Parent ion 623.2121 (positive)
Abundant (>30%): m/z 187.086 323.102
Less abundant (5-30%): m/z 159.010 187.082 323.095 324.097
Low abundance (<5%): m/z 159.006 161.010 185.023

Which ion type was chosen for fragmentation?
[2M+Na]+
Q: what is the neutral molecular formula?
C16H16N2O4
Q: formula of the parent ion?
C32H32N4NaO8+
Best-matching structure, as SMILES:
CCNC(=O)c1cccc(NC(=O)c2c(O)cccc2O)c1
Which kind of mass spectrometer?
Bruker timsTOF Pro 2
Energy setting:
stepped 20/40/60 eV
Collision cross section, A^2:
240.7
